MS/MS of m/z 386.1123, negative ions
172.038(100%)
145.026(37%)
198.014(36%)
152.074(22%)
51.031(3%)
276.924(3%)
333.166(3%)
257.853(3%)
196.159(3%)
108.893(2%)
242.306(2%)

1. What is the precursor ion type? [M-H]-
2. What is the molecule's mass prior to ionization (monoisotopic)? 387.1206
3. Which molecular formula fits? C17H17F4N3O3
4. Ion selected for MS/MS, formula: C17H16F4N3O3-
5. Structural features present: urea, benzene ring, aryl fluoride
6. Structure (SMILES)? O=C(NCC(F)(F)c1cc(F)cc(F)c1)Nc1cc(C2CCOCC2)on1
7. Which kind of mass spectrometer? Bruker timsTOF Pro 2
8. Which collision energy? 40 eV
9. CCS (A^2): 198.2
